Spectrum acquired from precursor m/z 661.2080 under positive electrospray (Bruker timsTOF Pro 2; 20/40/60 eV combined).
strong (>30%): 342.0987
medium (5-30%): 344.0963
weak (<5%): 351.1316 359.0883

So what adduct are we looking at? [2M+Na]+. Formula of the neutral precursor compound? C13H21NO6S. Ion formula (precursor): C26H42N2NaO12S2+. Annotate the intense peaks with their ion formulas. 342.0987 C13H21NNaO6S+.
